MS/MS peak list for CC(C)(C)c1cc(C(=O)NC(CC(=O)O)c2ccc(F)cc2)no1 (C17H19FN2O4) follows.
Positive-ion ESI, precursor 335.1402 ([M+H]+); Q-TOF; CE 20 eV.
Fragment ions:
strong (>30%): 169.098 125.040
medium (5-30%): 275.119 [C15H16FN2O2+] 167.053 [C9H8FO2+] 167.049 152.071 149.041 [C9H6FO+]
weak (<5%): 281.032 281.026 279.036
CCS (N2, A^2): 184.9
